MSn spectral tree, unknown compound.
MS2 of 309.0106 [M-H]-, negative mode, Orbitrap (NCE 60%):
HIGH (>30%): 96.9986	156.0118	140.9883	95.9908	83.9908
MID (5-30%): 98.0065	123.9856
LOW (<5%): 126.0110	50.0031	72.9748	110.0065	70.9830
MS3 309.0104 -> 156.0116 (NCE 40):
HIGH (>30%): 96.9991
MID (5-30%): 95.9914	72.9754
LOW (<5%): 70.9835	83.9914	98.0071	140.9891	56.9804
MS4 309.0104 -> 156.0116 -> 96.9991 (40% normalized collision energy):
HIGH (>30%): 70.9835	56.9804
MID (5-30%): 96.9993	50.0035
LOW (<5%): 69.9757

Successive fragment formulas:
C13H10ClN2O3S- -(C7H4ClNO)-> C6H6NO2S- -(C2H3O2)-> C4H3NS-
{"formula": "C13H11ClN2O3S", "smiles": "COC(=O)c1sccc1NC(=O)Nc1ccc(Cl)cc1", "name": "methyl 3-{[(4-chloroanilino)carbonyl]amino}-2-thiophenecarboxylate"}
